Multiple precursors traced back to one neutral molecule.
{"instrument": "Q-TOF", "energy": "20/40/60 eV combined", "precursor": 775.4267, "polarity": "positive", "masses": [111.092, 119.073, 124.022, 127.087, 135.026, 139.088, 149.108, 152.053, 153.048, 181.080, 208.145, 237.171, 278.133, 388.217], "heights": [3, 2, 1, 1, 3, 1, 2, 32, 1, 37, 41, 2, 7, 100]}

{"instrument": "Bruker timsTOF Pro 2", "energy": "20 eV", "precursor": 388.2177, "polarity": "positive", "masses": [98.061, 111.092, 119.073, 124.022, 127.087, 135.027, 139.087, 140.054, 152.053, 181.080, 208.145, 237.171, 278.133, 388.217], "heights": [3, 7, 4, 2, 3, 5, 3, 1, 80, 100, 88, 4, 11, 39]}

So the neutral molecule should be 387.2097 from 775.4267 as [2M+H]+, 387.2104 from 388.2177 as [M+H]+.
FORMULA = C20H29N5OS
FRAGMENTS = from the [2M+H]+ precursor, 388.217 C20H30N5OS+, 278.133 C14H20N3OS+, 208.145 C11H18N3O+, 181.080 C9H13N2S+, 152.053 C8H10NS+
SMILES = Cc1nn(C)c(C)c1C1C(CNCc2cnc(C3CCC3)s2)CC(=O)N1C
